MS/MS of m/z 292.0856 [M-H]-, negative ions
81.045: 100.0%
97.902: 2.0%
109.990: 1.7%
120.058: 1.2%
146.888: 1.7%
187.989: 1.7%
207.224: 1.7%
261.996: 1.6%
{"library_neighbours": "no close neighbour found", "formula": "C14H16ClN3O2", "fragments": "81.045 C4H5N2-", "name": "N-[1-(4-chlorophenyl)-2-methoxyethyl]-1-methyl-1H-pyrazole-5-carboxamide", "smiles": "COCC(NC(=O)c1ccnn1C)c1ccc(Cl)cc1", "instrument": "Bruker timsTOF Pro 2", "collision_energy": "60 eV", "ccs": "193.0"}
